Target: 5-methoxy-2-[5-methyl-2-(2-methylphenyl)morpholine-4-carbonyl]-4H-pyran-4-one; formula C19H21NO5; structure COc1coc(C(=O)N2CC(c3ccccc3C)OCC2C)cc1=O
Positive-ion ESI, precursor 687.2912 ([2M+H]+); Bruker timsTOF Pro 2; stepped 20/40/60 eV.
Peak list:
small peaks, below 5% at m/z 218.107.
mid-size peaks, 5-30% at m/z 140.106, 322.103.
big peaks, above 30% of base peak at m/z 344.149 [C19H22NO5+], 168.103 [C9H14NO2+].
